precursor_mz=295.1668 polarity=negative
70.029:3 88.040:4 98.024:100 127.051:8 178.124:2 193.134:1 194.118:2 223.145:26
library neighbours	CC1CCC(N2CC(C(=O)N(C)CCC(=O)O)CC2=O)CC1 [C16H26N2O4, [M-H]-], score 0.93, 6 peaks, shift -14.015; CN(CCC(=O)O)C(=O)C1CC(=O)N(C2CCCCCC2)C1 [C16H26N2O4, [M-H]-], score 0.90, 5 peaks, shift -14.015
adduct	[M-H]-
neutral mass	296.1736
candidate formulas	C8H24N8O2S (-0.7 ppm), C15H24N2O4 (+1.6 ppm), C13H29FN2S2 (-5.2 ppm), C15H24F4O (-7.6 ppm), C13H23F3N2O2 (+9.8 ppm); 21 CHNOPSFCl formulas within 10 ppm
formula	C15H24N2O4
precursor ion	C15H23N2O4-
fragments	223.145 C12H19N2O2-, 127.051 C5H7N2O2-, 98.024 C4H4NO2-, 88.040 C3H6NO2-, 70.029 C3H4NO-
groups	carboxylic acid; amide; lactam
smiles	OC(=O)CCNC(=O)C1CC(=O)N(C2CCCCCC2)C1
instrument	Bruker timsTOF Pro 2
collision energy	40 eV
ccs	176.8
